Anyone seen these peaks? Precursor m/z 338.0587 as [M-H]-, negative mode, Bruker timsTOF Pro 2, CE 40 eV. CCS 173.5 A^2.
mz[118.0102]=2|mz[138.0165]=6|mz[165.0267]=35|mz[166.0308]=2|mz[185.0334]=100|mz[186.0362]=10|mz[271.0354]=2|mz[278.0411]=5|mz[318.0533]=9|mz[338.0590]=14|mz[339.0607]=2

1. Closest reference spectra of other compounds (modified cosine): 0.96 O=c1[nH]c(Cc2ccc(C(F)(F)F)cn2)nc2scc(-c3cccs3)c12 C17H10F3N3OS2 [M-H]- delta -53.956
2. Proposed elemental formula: C15H12F3N3OS
3. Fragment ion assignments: 318.0533 C15H10F2N3OS-; 278.0411 C15H8N3OS-; 138.0165 C7H2F2N-
4. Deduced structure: Cc1sc2nc(Cc3ccc(C(F)(F)F)cn3)[nH]c(=O)c2c1C
